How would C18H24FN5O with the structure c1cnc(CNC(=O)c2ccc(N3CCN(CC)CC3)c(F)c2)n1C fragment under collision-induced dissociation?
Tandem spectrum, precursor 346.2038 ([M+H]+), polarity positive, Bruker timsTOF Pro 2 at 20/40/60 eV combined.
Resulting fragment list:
95.0296 / 4 C6H4F+;
95.0605 / 6 C5H7N2+;
99.0924 / 2 C5H11N2+;
108.0370 / 2 C7H5F+;
109.0445 / 2 C7H6F+;
112.0998 / 3 C6H12N2+;
123.0244 / 16 C7H4FO+;
136.0320 / 5;
136.0557 / 2 C8H7FN+;
149.0633 / 2 C9H8FN+;
151.0799 / 3 C9H10FN+;
164.0514 / 9 C9H7FNO+;
178.0902 / 5 C10H11FN2+;
192.1060 / 7 C11H13FN2+;
235.1242 / 100 C13H16FN2O+;
346.2037 / 31 C18H25FN5O+
CCS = 193.9
